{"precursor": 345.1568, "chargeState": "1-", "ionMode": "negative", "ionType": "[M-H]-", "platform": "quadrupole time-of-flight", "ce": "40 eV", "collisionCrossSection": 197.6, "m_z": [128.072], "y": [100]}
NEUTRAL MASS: 346.1641
FORMULA: C17H22N4O4
FRAGMENTS: 128.072 C6H10NO2-
NAME: 1-{[(5-methoxy-1-methyl-1H-1,3-benzodiazol-2-yl)methyl]carbamoyl}piperidine-3-carboxylic acid
SMILES: COc1ccc2c(c1)nc(CNC(=O)N1CCCC(C(=O)O)C1)n2C
